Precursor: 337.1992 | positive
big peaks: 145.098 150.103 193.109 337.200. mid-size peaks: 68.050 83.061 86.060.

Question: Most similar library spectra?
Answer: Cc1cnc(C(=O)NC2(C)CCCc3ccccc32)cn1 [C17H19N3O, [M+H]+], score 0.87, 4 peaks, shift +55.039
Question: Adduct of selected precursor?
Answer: [M+H]+
Question: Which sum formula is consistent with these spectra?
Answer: C15H24N6O3
Question: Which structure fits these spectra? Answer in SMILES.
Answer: CCc1nc2n(n1)CCCC2NC(=O)N1CCOC(C(=O)NC)C1
Question: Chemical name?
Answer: N4-{2-ethyl-5H,6H,7H,8H-[1,2,4]triazolo[1,5-a]pyridin-8-yl}-N2-methylmorpholine-2,4-dicarboxamide
Question: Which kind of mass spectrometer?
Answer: Bruker timsTOF Pro 2
Question: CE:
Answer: stepped 20/40/60 eV
Question: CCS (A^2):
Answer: 175.9
